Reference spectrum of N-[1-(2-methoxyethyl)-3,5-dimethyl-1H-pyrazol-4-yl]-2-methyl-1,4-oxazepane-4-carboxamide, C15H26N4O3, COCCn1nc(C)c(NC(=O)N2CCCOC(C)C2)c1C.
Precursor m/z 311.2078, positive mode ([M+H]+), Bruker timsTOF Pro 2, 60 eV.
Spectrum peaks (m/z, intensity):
major [over 30%]: m/z 164.083, 138.067, 123.056, 122.048, 121.041, 95.061, 94.066, 80.050
moderate [5 to 30%]: m/z 149.059, 147.056, 136.087, 121.077, 119.062, 109.077, 108.033, 97.040
CCS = 178.7
